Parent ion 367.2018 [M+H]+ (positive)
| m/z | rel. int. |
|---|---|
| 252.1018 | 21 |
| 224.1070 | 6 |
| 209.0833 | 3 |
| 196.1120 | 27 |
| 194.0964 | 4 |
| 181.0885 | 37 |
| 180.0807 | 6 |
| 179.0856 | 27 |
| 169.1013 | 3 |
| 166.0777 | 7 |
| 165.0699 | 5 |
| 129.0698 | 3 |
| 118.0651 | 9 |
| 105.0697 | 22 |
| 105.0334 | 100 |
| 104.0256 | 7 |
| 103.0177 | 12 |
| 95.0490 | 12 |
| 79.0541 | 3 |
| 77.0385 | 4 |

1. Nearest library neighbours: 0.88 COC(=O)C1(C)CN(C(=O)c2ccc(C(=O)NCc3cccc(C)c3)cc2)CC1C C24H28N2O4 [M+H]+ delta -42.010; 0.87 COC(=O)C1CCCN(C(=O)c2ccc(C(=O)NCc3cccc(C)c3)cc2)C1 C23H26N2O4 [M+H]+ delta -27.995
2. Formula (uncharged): C22H26N2O3
3. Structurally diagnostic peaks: 105.0334 = benzoyl
4. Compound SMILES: C(OC)C1CCN(C(=O)c2ccc(C(=O)NCc3cccc(C)c3)cc2)C1
5. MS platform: Orbitrap ID-X
6. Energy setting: NCE 60
